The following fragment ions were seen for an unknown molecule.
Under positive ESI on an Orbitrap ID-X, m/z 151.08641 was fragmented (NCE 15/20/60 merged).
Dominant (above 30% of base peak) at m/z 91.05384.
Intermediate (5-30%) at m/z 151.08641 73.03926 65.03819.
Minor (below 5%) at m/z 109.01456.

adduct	[M+H]+
neutral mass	150.0793
fragments	91.05384 C7H7+, 73.03926 C2H5N2O+
neutral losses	C6H6 (benzene) to 73.03926
diagnostic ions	91.05384 = benzyl/tropylium
formula	C8H10N2O
rdbe	5
smiles	NC(=O)NCc1ccccc1
name	Benzylurea
